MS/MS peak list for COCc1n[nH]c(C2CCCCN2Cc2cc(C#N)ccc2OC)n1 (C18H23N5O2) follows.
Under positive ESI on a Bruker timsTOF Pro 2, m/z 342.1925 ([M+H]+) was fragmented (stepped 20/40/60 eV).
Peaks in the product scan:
82.041 25 C3H4N3+
89.040 139 C7H5+
91.055 20 C7H7+
114.067 37 C4H8N3O+
116.051 661 C8H6N+
118.066 61 C8H8N+
144.057 39 C8H6N3+
146.061 872 C9H8NO+
229.135 969 C14H17N2O+
259.120 22 C13H15N4O2+
342.193 999 C18H24N5O2+
